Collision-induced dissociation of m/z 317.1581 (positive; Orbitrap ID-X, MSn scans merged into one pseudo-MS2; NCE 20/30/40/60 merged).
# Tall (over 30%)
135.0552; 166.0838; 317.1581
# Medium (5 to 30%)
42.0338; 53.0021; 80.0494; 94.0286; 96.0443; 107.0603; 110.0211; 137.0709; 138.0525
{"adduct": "[M+H]+", "neutral_mass": "316.1511", "precursor_ion": "C14H20F3N4O+", "fragments": "166.0838 C7H11F3N+, 135.0552 C7H7N2O+, 107.0603 C6H7N2+", "formula": "C14H19F3N4O", "rdbe": "6", "smiles": "Cc1ncc(C(=O)NC2CCCN(CC(F)(F)F)C2)c(C)n1"}
